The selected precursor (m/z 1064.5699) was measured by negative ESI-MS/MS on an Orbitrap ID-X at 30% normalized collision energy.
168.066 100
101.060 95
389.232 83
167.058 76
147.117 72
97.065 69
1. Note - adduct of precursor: [M+Cl]-
2. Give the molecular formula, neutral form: C56H87NO16
3. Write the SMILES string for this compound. COC1CC2CCC(C)C(O)(O2)C(=O)C(=O)N2CCCCC2C(=O)OC(C(C)CC2CCC(OC(=O)C(C)(CO)CO)C(OC)C2)CC(=O)C(C)C=C(C)C(O)C(OC)C(=O)C(C)CC(C)C=CC=CC=C1C
4. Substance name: Temsirolimus
